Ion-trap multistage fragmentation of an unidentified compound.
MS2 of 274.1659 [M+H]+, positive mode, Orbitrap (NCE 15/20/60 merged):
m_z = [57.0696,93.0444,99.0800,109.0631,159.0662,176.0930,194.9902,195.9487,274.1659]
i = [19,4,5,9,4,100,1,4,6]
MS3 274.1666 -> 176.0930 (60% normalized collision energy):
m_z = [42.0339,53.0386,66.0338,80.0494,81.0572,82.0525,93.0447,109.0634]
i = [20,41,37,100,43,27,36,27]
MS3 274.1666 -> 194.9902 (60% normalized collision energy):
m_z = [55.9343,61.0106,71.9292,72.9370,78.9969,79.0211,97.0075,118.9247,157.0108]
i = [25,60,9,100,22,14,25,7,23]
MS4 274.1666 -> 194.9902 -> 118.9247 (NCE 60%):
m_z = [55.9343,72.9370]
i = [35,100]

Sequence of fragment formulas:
C14H20N5O+ -(C6H10O)-> C8H10N5+
{"formula": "C14H19N5O", "name": "3,3-dimethyl-N-[1-(6-methylpyridazin-3-yl)-1H-pyrazol-5-yl]butanamide", "smiles": "Cc1ccc(-n2nccc2NC(=O)CC(C)(C)C)nn1"}
